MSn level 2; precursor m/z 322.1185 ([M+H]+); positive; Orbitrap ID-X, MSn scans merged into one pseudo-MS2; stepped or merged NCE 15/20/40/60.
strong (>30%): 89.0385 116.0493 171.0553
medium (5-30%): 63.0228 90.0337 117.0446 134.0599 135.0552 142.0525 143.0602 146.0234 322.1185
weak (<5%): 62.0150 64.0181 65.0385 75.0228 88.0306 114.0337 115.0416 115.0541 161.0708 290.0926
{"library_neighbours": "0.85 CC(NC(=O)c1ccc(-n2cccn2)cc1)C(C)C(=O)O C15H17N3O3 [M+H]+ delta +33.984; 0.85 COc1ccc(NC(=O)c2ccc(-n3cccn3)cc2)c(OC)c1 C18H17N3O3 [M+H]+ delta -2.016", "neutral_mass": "321.1113", "formula": "C18H15N3O3", "fragments": "171.0553 C10H7N2O+; 146.0234 C8H4NO2+; 143.0602 C9H7N2+; 142.0525 C9H6N2+; 134.0599 C8H8NO+; 90.0337 C6H4N+; 89.0385 C7H5+", "smiles": "COC(=O)c1ccccc1NC(=O)c1ccc(-n2cccn2)cc1", "name": "methyl 2-[4-(1H-pyrazol-1-yl)benzamido]benzoate"}
